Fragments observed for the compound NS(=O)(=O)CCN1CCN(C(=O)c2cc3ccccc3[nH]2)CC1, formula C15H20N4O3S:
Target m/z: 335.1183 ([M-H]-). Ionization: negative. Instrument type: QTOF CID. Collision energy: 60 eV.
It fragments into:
78.974; I=206 <HNO2S->
79.982; I=454 <H2NO2S->
93.997; I=32 <CH4NO2S->
105.996; I=66 <C2H4NO2S->
116.051; I=1000 <C8H6N->
Ion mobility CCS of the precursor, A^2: 176.1
